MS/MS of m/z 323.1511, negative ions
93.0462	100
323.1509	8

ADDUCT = [M-H]-
FORMULA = C18H20N4O2
FRAGMENTS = 93.0462 C5H5N2-
RDBE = 11
SMILES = O=C(Nc1ccncc1)NC1CCCN(C(=O)c2ccccc2)C1
INSTRUMENT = Bruker timsTOF Pro 2
COLLISION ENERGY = 20 eV
CCS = 179.4
